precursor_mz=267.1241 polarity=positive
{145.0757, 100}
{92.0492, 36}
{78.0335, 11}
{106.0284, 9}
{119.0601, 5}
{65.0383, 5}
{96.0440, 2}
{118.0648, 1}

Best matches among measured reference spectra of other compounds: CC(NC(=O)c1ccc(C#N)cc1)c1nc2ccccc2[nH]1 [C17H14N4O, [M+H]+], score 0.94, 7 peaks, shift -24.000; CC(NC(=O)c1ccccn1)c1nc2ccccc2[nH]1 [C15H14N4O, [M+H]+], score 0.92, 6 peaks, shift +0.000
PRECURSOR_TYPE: [M+H]+
What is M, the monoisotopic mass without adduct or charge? 266.1168
Give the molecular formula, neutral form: C15H14N4O
What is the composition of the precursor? C15H15N4O+
Which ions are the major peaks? 145.0757 C9H9N2+, 106.0284 C6H4NO+, 78.0335 C5H4N+
Any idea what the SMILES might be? CC(NC(=O)c1cccnc1)c1nc2ccccc2[nH]1
Instrument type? Orbitrap ID-X
Energy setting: NCE 60
